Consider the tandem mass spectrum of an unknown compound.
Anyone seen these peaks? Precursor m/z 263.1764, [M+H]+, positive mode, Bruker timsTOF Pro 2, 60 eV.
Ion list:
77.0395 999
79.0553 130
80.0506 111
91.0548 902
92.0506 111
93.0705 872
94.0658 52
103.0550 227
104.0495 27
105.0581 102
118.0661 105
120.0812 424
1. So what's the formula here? C15H22N2O2
2. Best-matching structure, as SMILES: CC(C)c1cccc(C(=O)N2CCC(O)C2(C)C)n1
